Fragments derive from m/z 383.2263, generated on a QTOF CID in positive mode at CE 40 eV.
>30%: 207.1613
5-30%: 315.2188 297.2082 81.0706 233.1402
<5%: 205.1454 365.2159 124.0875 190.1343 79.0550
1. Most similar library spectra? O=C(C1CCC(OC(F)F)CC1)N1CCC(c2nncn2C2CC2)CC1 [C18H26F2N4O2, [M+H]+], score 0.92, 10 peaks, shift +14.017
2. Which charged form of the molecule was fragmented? [M+H]+
3. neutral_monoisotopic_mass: 382.2180
4. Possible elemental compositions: C20H32FN2O2P (+1.3 ppm), C19H28F2N4O2 (+2.6 ppm), C19H37ClFO2P (-3.5 ppm); 53 CHNOPSFCl formulas within 10 ppm
5. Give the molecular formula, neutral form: C19H28F2N4O2
6. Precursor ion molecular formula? C19H29F2N4O2+
7. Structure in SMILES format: N1(C(=O)C2CCC(OC(F)F)CC2)CCC(c2nnc3n2CCCC3)CC1
